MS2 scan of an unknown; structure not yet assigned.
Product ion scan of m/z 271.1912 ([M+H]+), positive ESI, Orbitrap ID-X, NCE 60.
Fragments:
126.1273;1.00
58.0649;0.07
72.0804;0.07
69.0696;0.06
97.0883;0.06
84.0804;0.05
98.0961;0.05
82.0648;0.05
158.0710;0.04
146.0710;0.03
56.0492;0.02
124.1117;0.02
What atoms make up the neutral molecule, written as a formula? C16H22N4. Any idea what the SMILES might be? CCN1CCC(CNc2ncnc3ccccc23)CC1.
